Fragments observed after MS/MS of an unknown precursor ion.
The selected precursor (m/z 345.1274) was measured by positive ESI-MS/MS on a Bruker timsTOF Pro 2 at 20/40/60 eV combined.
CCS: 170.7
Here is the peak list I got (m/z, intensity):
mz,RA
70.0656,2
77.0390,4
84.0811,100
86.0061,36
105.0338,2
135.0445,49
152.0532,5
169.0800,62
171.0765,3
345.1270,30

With [M+H]+ as the ion type, we get M = 345.1274 - 1.0073 = 344.1201.
81 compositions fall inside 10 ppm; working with C18H20N2O3S (+1.9 ppm; RDBE 10).
Fragment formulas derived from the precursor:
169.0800 C8H13N2S+, loss of C10H8O3
152.0532 C8H10NS+, loss of C10H11NO3
135.0445 C8H7O2+, loss of C10H14N2OS; methylenedioxybenzyl or methoxybenzoyl
86.0061 C3H4NS+, loss of C15H17NO3
84.0811 C5H10N+, loss of C13H11NO3S; tetrahydropyridinium (piperidine type)
77.0390 C6H5+, loss of C12H16N2O3S; phenyl
Our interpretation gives 3-(1,3-dioxaindan-5-yl)-1-[2-(1,3-thiazol-2-yl)piperidin-1-yl]propan-1-one (C18H20N2O3S): O=C(CCc1ccc2c(c1)OCO2)N1CCCCC1c1nccs1
